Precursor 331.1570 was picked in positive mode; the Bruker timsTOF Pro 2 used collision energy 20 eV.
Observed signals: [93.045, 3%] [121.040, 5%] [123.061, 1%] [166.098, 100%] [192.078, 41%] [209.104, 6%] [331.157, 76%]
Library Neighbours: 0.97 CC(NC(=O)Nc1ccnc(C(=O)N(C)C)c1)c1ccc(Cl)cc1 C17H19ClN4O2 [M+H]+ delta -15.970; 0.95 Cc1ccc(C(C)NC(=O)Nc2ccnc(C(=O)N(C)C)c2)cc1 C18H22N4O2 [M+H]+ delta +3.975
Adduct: [M+H]+
Formula: C17H19FN4O2
Groups: amide; urea; benzene ring; pyridine; aryl fluoride
Smiles: CC(NC(=O)Nc1ccnc(C(=O)N(C)C)c1)c1ccc(F)cc1
